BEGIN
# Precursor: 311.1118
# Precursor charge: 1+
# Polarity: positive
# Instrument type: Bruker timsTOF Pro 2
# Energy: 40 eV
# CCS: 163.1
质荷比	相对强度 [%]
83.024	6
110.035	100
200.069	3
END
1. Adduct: [M+H]+
2. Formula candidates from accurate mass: C14H13F3N4O (+1.2 ppm), C14H16F2N4S (-6.0 ppm), C16H14N4O3 (-6.7 ppm), C9H16F2N6O2S (+7.0 ppm); 50 CHNOPSFCl formulas within 10 ppm
3. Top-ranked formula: C14H13F3N4O
4. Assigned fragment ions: 110.035 C4H4N3O+
5. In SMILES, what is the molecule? Cn1cnc(C(=O)N2CCCc3c2cccc3C(F)(F)F)n1
